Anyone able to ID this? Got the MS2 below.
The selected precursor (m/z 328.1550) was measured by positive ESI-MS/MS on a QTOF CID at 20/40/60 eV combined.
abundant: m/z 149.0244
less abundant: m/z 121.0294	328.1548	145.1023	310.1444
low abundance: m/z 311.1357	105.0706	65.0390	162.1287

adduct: [M+H]+
formula: C19H21NO4
smiles: Cc1ccc(CC(CO)CNC(=O)c2ccc3c(c2)OCO3)cc1
